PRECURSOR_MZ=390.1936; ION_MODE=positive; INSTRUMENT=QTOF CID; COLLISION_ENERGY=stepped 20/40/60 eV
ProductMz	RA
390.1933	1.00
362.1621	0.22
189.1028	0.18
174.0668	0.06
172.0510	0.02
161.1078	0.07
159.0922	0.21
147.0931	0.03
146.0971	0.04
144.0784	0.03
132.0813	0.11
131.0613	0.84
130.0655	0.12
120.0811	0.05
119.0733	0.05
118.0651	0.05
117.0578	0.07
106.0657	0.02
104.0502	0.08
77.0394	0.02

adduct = [M+H]+
formula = C22H23N5O2
smiles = O=C(c1nc(C2(c3ccncc3)CCC2)no1)N1CCN(c2ccccc2)CC1
name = 1-phenyl-4-{3-[1-(pyridin-4-yl)cyclobutyl]-1,2,4-oxadiazole-5-carbonyl}piperazine
